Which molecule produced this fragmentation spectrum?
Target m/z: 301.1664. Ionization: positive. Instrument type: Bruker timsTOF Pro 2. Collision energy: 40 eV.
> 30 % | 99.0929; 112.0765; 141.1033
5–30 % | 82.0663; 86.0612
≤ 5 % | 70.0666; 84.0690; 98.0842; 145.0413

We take [M+H]+, so the intact neutral weighs 301.1664 - 1.0073 = 300.1591 Da.
10 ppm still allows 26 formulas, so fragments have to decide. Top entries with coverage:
C16H20N4O2 +1.7 ppm, 100%
C13H21FN4O3 -2.1 ppm, 100%
C14H25N2O3P -3.9 ppm, 100%
C15H25ClN2O2 -4.4 ppm, 100%
Result: C16H20N4O2 (+1.7 ppm, RDBE 9). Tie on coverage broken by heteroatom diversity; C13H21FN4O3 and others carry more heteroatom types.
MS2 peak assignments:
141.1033 C7H13N2O+, loss of C9H8N2O
112.0765 C6H10NO+, loss of C10H11N3O
99.0929 C5H11N2+, loss of C11H10N2O2
86.0612 C4H8NO+, loss of C12H13N3O
84.0690 C4H8N2+, loss of C12H13N2O2
82.0663 C5H8N+, loss of C11H13N3O2
Here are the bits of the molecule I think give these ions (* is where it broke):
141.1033 *CN1CCN(C(C)=O)CC1
112.0765 *CCN(CC*)C(C)=O
99.0929 *CN1CCN(*)CC1
84.0690 *N1CCN(*)CC1
The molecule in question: 3-(4-acetylpiperazin-1-yl)-N-(4-cyanophenyl)propanamide (C16H20N4O2), SMILES C1CN(CCC(=O)Nc2ccc(C#N)cc2)CCN1C(C)=O.
